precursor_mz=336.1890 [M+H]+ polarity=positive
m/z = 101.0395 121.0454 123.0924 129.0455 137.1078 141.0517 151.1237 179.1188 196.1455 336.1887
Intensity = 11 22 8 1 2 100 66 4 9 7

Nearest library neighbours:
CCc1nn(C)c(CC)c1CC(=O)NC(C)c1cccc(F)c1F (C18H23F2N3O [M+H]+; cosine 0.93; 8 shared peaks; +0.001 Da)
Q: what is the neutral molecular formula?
C18H23F2N3O
Suggested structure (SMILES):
CCc1nn(C)c(CC)c1CC(=O)NC(C)c1ccc(F)cc1F
Identity:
2-(3,5-diethyl-1-methyl-1H-pyrazol-4-yl)-N-[1-(2,4-difluorophenyl)ethyl]acetamide
Instrument:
Bruker timsTOF Pro 2
Energy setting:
40 eV
CCS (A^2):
183.5
